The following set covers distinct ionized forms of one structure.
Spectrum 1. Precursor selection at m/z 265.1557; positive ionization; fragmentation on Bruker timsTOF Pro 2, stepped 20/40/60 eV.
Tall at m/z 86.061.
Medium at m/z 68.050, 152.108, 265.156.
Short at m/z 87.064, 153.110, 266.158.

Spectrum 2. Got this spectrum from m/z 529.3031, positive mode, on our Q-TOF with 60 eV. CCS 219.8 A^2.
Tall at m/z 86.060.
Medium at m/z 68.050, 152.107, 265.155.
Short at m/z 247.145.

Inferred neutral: 264.1484 from 265.1557 as [M+H]+; 264.1479 from 529.3031 as [2M+H]+
formula	C14H20N2O3
fragments	from the [M+H]+ precursor, 152.108 C9H14NO+; 86.061 C4H8NO+; 68.050 C4H6N+
smiles	Cc1ccc(OCCNC(=O)C2CC(O)CN2)cc1
name	4-hydroxy-N-[2-(4-methylphenoxy)ethyl]pyrrolidine-2-carboxamide
